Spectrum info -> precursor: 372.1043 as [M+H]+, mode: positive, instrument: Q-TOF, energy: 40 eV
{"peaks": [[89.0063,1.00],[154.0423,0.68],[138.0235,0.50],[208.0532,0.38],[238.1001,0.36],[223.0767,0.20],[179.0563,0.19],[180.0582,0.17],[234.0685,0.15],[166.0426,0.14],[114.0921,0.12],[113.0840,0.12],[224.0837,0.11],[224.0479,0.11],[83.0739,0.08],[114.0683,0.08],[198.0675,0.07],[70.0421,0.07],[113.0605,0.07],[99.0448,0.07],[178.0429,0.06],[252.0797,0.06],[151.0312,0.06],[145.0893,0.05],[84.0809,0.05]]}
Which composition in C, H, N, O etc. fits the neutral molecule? C17H22ClNO4S. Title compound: 1-[2-(3-chlorophenyl)morpholin-4-yl]-2-(cyclopropanesulfonyl)-2-methylpropan-1-one. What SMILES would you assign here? CC(C)(C(=O)N1CCOC(c2cccc(Cl)c2)C1)S(=O)(=O)C1CC1.
